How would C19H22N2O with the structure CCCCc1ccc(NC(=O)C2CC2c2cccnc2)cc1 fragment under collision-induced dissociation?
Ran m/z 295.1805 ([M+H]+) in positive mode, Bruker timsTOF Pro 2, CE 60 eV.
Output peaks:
| m/z | rel. int. | ion |
|---|---|---|
| 91.055 | 30 | C7H7+ |
| 94.065 | 3 | C6H8N+ |
| 106.066 | 3 | C7H8N+ |
| 117.058 | 28 | C8H7N+ |
| 118.066 | 100 | C8H8N+ |
| 128.050 | 3 | C9H6N+ |
| 146.061 | 5 | C9H8NO+ |
